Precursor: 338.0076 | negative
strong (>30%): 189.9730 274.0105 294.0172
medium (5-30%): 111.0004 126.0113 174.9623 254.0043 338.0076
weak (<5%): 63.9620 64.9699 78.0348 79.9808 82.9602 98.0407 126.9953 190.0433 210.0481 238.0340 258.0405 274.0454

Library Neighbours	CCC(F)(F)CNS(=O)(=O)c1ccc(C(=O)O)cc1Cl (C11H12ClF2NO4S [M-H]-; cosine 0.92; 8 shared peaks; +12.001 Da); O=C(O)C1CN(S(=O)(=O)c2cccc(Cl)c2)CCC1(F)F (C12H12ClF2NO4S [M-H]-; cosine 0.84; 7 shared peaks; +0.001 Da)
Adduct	[M-H]-
Formula	C12H12ClF2NO4S
Precursor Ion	C12H11ClF2NO4S-
Fragments	294.0172 C11H11ClF2NO2S-, 274.0105 C11H10ClFNO2S-, 258.0405 C11H10F2NO2S-, 254.0043 C11H9ClNO2S-, 238.0340 C11H9FNO2S-, 189.9730 C6H5ClNO2S-, 174.9623 C6H4ClO2S-, 111.0004 C6H4Cl-
Neutral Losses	CO2 (carbon dioxide) to 294.0172
Smiles	O=C(O)c1ccc(S(=O)(=O)NC2CCC(F)(F)C2)c(Cl)c1
Instrument	Orbitrap ID-X
Collision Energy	NCE 20/30/60 merged
